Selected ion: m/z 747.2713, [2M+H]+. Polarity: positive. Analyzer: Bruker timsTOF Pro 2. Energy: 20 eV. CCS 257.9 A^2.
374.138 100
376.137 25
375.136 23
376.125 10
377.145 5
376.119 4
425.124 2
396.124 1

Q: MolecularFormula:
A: C18H20ClN5O2
Q: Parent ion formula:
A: C36H41Cl2N10O4+
Q: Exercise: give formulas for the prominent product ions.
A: 374.138 C18H21ClN5O2+
